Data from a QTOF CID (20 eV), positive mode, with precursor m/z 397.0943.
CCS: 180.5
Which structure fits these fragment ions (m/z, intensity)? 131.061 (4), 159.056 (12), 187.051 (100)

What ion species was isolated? [M+H]+. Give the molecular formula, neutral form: C17H15F3N4O2S. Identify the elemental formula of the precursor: C17H16F3N4O2S+. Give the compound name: 2-(2-oxo-1,2-dihydroquinoxalin-1-yl)-N-{1-[4-(trifluoromethyl)-1,3-thiazol-2-yl]propyl}acetamide. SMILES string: CCC(NC(=O)Cn1c(=O)cnc2ccccc21)c1nc(C(F)(F)F)cs1.
